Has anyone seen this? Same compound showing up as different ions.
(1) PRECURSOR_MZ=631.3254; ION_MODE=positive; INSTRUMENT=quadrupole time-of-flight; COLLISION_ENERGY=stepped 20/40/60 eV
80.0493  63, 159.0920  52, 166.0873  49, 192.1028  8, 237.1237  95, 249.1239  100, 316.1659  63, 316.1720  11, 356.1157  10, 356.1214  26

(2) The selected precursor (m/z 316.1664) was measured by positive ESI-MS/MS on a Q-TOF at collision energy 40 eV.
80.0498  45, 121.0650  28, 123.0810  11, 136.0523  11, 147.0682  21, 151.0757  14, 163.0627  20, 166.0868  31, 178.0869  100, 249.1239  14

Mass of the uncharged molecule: 315.1591 from 631.3254 as [2M+H]+, 315.1591 from 316.1664 as [M+H]+.
FORMULA: C17H21N3O3
FRAGMENTS: from the [M+H]+ precursor, 178.0869 C10H12NO2+, 166.0868 C9H12NO2+, 147.0682 C9H9NO+, 121.0650 C8H9O+, 80.0498 C5H6N+
SMILES: O(C)c1cc(OC)cc(N2CCC(NCc3ccc[nH]3)C2=O)c1
